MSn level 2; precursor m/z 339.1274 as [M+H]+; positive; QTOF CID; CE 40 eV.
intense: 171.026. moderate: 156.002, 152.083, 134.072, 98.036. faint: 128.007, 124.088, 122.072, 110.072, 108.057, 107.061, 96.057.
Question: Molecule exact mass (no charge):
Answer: 338.1190
Question: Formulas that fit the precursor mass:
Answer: C15H16F2N4O3 (+3.2 ppm), C16H25Cl2FO2 (-4.3 ppm), C9H17F2N8O2P (+6.2 ppm), C10H14F4N8O (-7.5 ppm); 68 CHNOPSFCl formulas within 10 ppm
Question: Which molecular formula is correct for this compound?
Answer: C15H16F2N4O3
Question: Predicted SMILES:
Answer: COc1c(F)ccc(F)c1C(=O)NCC1CCC(c2ncn[nH]2)O1
